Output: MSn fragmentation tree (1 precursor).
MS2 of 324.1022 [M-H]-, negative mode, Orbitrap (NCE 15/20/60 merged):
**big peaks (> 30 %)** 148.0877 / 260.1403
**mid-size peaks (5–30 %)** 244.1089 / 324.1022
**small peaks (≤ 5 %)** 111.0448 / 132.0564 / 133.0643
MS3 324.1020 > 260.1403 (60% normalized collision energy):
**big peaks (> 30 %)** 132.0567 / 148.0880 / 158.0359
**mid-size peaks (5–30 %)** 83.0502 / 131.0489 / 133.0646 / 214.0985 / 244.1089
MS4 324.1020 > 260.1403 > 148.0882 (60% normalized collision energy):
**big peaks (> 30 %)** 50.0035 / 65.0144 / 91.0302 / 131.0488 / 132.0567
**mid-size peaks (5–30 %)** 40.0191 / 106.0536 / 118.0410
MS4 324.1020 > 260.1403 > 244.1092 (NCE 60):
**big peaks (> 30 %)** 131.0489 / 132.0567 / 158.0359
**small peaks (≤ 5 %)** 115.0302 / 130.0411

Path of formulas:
C14H18N3O4S- -(O2S)-> C14H18N3O2- -(C6H8O2)-> C8H10N3-
C14H18N3O4S- -(O2S)-> C14H18N3O2- -(CH4)-> C13H14N3O2-
What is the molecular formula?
C14H19N3O4S
Canonical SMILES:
CN1c2ccc(NC(=O)C3CCOCC3)cc2N(C)S1(=O)=O
